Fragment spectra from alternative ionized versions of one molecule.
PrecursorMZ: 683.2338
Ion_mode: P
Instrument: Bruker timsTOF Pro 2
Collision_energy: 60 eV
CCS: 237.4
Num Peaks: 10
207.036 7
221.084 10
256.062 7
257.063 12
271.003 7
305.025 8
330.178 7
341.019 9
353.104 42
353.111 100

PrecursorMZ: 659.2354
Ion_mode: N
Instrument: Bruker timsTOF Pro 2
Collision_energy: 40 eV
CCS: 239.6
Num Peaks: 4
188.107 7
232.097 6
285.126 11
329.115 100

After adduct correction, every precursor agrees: 330.1223 from 683.2338 as [2M+Na]+; 330.1213 from 659.2354 as [2M-H]-.
Formula: C17H18N2O5
Fragments: from the [2M+Na]+ precursor, 353.111 C17H18N2NaO5+, 256.062 C14H10NO4+
Smiles: O=C1CC(Cc2ccc(C(=O)N3CCCC3C(=O)O)cc2)C(=O)N1
